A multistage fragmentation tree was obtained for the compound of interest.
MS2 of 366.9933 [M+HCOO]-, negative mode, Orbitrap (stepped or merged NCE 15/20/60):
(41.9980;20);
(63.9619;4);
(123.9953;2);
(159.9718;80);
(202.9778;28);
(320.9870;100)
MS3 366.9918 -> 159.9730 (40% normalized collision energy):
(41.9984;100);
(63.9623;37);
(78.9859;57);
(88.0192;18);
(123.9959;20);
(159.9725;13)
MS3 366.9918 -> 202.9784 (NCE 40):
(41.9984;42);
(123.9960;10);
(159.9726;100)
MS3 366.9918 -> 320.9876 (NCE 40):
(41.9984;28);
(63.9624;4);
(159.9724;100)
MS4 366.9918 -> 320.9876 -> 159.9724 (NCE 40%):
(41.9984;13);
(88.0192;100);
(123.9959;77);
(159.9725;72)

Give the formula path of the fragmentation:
C12H13Cl2N2O5S- -(C6H9NO5S)-> C6H4Cl2N-
C12H13Cl2N2O5S- -(C5H8O4S)-> C7H5Cl2N2O-
C12H13Cl2N2O5S- -(CH2O2)-> C11H11Cl2N2O3S- -(C5H7NO3S)-> C6H4Cl2N-
1. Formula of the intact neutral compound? C11H12Cl2N2O3S
2. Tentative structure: C1C(NC(=O)Nc2ccc(Cl)c(Cl)c2)CCS1(=O)=O
3. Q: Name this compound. 1-(3,4-dichlorophenyl)-3-(1,1-dioxidotetrahydrothiophen-3-yl)urea
